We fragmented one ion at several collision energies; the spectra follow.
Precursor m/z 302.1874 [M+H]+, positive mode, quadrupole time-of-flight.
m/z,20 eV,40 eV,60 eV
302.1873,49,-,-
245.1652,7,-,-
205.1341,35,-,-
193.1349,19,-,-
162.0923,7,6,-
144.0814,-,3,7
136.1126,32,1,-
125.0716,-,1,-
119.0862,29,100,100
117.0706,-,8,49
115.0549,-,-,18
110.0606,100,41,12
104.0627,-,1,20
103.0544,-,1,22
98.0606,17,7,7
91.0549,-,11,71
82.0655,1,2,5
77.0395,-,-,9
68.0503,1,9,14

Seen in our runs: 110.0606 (C6H8NO+) tops the low-energy scan, 119.0862 (C9H11+) tops the high-energy scan.
fragments	205.1341 C12H17N2O+, 193.1349 C11H17N2O+, 136.1126 C9H14N+, 119.0862 C9H11+, 117.0706 C9H9+, 115.0549 C9H7+, 110.0606 C6H8NO+, 104.0627 C8H8+
formula	C17H23N3O2
smiles	Cc1cccc(CCNC(=O)N(C)Cc2c(C)noc2C)c1
